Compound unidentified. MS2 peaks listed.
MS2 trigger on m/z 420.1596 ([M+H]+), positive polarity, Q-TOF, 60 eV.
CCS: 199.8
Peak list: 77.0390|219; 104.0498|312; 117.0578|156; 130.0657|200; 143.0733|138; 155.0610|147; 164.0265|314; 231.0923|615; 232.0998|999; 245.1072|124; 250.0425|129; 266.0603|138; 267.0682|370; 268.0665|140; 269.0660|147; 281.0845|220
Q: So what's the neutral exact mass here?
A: 419.1513
Q: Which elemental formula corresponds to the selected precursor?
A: C23H23ClN5O+
Q: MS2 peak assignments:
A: 281.0845 C17H14ClN2+; 267.0682 C16H12ClN2+; 232.0998 C16H12N2+; 231.0923 C16H11N2+; 77.0390 C6H5+
Q: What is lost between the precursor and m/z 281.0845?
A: C6H9N3O
Q: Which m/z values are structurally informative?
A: 77.0390 = phenyl
Q: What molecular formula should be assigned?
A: C23H22ClN5O
Q: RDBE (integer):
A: 15
Q: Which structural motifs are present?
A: amide; benzene ring; imidazole; pyrazole; aryl chloride
Q: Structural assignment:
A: CC(C(=O)N(C)Cc1cn(-c2ccccc2)nc1-c1ccc(Cl)cc1)n1ccnc1
Q: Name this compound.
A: N-{[3-(4-chlorophenyl)-1-phenyl-1H-pyrazol-4-yl]methyl}-2-(1H-imidazol-1-yl)-N-methylpropanamide
